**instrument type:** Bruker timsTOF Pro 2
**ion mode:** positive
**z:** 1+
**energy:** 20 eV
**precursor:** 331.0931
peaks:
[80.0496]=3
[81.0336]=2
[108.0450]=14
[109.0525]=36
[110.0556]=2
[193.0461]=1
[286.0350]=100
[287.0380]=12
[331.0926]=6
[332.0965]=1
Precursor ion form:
[M+H]+
Calc. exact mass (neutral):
330.0850
For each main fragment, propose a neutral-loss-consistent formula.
286.0350 C12H10F2NO3S+; 109.0525 C6H7NO+; 80.0496 C5H6N+
Which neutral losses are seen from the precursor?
C2H7N (dimethylamine or ethylamine) to 286.0350
Top-ranked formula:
C14H16F2N2O3S
Number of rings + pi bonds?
7
Structure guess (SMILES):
CN(C)C(CNS(=O)(=O)c1cc(F)ccc1F)c1ccco1
